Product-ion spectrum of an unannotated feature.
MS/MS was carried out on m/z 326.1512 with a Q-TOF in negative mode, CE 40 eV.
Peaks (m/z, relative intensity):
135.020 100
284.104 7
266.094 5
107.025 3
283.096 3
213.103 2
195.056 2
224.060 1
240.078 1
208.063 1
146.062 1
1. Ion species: [M-H]-
2. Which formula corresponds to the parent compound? C18H21N3O3
3. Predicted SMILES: c1(CNC(C)=O)ccc(C(=O)Nc2ncccc2OC(C)C)cc1
